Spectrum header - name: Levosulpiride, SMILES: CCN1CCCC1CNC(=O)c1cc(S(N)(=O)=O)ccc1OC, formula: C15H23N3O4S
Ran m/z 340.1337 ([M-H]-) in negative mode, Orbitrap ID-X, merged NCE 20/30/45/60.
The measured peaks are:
61.9701 96 NOS-
63.9620 40 O2S-
79.9807 592 H2NO2S-
92.0501 70 C6H6N-
139.9933 32
156.0120 999 C6H6NO2S-
186.0222 144 C7H8NO3S-
261.1477 22
340.1325 638 C15H22N3O4S-
